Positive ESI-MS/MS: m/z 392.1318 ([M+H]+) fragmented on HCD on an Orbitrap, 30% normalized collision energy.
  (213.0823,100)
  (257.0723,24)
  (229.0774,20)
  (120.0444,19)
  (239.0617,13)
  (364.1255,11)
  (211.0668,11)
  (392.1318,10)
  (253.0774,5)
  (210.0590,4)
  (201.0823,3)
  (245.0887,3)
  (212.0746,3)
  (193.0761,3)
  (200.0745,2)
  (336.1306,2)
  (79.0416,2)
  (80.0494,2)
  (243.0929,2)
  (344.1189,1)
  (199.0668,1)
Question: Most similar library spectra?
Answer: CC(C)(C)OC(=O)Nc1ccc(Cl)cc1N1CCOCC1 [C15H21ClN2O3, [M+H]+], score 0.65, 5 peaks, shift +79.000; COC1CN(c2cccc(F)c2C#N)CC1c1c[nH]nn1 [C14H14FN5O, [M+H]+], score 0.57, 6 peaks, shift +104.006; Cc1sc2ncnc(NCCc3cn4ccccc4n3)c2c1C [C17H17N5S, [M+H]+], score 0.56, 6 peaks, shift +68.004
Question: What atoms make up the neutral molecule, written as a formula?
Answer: C21H15F2N5O
Question: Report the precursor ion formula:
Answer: C21H16F2N5O+
Question: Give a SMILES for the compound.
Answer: Cc1c(F)cccc1NC(=O)c1nnn(-c2ccccc2F)c1-c1ccncc1
